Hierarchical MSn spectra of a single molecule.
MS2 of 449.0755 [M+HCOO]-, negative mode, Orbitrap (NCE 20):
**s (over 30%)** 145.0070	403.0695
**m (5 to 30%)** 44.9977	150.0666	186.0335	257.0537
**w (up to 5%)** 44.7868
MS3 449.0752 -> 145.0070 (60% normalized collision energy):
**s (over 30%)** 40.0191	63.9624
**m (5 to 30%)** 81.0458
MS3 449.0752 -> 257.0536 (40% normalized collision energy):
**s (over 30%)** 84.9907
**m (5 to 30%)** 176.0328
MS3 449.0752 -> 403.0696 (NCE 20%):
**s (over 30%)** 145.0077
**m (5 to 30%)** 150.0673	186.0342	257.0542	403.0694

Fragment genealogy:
C16H16F3N4O6S- -(CH2O2)-> C15H14F3N4O4S-
{"formula": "C15H15F3N4O4S", "smiles": "Cn1cnc(S(=O)(=O)NC2CCN(c3cccc(OC(F)(F)F)c3)C2=O)c1"}
